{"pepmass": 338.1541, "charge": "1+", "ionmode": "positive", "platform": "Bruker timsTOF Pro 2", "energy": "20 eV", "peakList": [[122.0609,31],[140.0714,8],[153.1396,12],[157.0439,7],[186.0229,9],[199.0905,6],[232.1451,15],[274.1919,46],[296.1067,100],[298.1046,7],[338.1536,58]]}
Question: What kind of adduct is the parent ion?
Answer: [M+H]+
Question: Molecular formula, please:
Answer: C16H23N3O3S
Question: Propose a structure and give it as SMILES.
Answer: c1(OC)cccc(CS(=O)(=O)c2ncc(C(C)C)n2C(C)C)n1
